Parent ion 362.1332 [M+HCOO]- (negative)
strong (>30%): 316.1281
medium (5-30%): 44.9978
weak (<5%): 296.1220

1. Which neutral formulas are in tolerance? C14H18F3N3O2 (-0.4 ppm), C12H15N9O2 (+0.4 ppm), C19H21ClFN (+1.1 ppm), C9H19ClF3N7 (+2.3 ppm), C7H15F4N9O (+4.5 ppm); 20 CHNOPSFCl formulas within 5 ppm
2. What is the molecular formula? C14H18F3N3O2
3. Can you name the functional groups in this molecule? amide, tertiary amine, pyridine, piperidine, trifluoromethyl
4. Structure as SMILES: Cn1cc(C(=O)NC2CCN(CC(F)(F)F)CC2)ccc1=O
5. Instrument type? Orbitrap ID-X
6. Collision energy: NCE 20
